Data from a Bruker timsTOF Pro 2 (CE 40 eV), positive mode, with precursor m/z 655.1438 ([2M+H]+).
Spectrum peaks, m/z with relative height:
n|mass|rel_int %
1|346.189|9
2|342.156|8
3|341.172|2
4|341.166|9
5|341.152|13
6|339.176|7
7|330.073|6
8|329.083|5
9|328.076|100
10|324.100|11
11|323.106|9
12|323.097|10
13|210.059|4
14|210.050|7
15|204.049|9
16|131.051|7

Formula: C13H14FN3O4S
Fragments: 328.076 C13H15FN3O4S+, 210.050 C9H9FN3S+
Smiles: O=S(=O)(c1cnn(-c2ccccc2F)c1)N1CC(O)C(O)C1
